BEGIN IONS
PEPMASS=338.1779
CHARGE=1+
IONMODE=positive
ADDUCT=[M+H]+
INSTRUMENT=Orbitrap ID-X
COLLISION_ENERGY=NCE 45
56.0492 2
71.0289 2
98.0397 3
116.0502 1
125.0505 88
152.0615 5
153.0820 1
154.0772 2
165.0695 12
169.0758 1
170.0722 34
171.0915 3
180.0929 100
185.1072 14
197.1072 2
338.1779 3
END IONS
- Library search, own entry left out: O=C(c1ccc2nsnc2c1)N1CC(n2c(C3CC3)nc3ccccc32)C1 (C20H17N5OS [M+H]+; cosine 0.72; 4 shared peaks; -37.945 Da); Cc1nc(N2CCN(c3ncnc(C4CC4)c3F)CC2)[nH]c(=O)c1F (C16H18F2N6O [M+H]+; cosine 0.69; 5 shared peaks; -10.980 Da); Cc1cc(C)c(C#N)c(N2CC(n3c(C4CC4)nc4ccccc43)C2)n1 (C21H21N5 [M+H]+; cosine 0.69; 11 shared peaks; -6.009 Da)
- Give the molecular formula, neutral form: C19H20FN5
- Assigned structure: CCc1ncnc(N2CC(n3c(C4CC4)nc4ccccc43)C2)c1F
